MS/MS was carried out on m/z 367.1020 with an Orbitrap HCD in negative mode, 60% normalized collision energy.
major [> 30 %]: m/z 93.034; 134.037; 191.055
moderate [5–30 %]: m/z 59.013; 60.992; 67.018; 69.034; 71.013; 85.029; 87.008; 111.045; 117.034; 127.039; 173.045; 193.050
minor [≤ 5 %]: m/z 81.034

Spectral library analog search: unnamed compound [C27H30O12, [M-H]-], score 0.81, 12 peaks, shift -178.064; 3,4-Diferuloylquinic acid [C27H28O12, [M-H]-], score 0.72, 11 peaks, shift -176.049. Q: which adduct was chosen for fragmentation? [M-H]-. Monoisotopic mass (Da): 368.1107. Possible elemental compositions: C9H15F3N10OS (-2.8 ppm), C11H13FN10O4 (-3.4 ppm), C17H20O9 (-4.0 ppm), C8H23Cl2FN8OS (+4.4 ppm); 67 CHNOPSFCl formulas within 5 ppm. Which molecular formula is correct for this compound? C17H20O9. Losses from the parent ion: C10H8O3 (a feruloyl unit) to 191.055. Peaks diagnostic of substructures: 191.055 = quinate; 59.013 = acetate or sugar cross-ring ion. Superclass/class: Organooxygen compounds / Alcohols and polyols. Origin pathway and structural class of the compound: Shikimates and Phenylpropanoids; Phenylpropanoids (C6-C3); Cinnamic acids and derivatives. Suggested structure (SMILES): COc1cc(C=CC(=O)OC2CC(O)(C(=O)O)CC(O)C2O)ccc1O. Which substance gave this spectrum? 3-Feruloylquinic acid. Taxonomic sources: Coffea canephora, Artemisia annua, Prunus cerasus, Prunus avium and 18 more.
